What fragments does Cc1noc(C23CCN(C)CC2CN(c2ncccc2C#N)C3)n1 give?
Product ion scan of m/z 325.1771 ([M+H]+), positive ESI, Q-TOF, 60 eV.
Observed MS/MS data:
94.065 36
103.029 64
105.045 55
108.081 40
132.056 100
169.076 40
181.066 67
196.087 44
